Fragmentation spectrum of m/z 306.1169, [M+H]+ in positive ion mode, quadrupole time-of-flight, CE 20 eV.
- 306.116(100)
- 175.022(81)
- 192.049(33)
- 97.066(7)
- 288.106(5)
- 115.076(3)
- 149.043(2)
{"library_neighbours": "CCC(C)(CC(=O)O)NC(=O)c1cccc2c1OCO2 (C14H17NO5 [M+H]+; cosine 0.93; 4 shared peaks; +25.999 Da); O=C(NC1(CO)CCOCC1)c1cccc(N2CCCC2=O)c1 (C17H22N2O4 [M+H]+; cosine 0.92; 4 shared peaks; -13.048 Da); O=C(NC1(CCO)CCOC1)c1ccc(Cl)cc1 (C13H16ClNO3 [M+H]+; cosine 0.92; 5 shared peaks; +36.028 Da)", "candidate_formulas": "C12H18F2N3O2P (-2.8 ppm), C7H21FN5O3PS (+3.1 ppm), C16H19NO3S (+3.5 ppm), C13H23NO3S2 (-7.6 ppm); 38 CHNOPSFCl formulas within 10 ppm", "formula": "C16H19NO3S", "rdbe": "8", "smiles": "Cc1ccc2sc(C(=O)NC3(CCO)CCOC3)cc2c1"}
